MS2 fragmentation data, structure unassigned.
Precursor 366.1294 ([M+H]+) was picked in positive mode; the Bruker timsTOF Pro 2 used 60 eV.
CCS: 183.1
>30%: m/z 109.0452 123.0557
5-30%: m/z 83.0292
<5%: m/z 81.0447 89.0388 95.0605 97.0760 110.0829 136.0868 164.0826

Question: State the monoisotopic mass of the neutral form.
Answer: 365.1209
Question: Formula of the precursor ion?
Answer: C17H21FN3O3S+
Question: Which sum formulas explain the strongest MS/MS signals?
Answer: 123.0557 C6H7N2O+, 109.0452 C7H6F+
Question: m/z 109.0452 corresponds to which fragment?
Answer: C7H6F+
Question: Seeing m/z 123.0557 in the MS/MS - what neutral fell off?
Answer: C11H14FNO2S
Question: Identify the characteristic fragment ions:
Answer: 109.0452 = fluorobenzyl
Question: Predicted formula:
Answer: C17H20FN3O3S
Question: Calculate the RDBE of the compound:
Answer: 9
Question: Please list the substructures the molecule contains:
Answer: amide, benzene ring, pyrazole, aryl fluoride
Question: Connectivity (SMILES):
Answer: Cc1cc(C(=O)N(Cc2ccccc2F)C2CCS(=O)(=O)C2)n(C)n1
Question: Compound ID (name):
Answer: N-(1,1-dioxo-1lambda6-thiolan-3-yl)-N-[(2-fluorophenyl)methyl]-1,3-dimethyl-1H-pyrazole-5-carboxamide
